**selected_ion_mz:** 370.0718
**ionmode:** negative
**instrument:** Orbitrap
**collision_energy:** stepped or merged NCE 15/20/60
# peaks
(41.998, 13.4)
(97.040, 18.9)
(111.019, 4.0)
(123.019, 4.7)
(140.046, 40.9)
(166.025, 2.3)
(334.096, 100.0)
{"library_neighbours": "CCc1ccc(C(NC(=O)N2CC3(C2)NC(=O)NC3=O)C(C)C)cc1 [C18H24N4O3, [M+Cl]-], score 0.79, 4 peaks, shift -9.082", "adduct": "[M+Cl]-", "formula": "C16H18ClN3O3", "fragments": "334.096 C16H17ClN3O3-; 140.046 C5H6N3O2-; 97.040 C4H5N2O-", "neutral_losses": "ClH (hydrogen chloride) to 334.096", "diagnostic_ions": "41.998 = cyanate", "rdbe": "9", "smiles": "CCCC(C(=O)NCc1cc(=O)[nH]c(=O)[nH]1)c1ccc(Cl)cc1"}
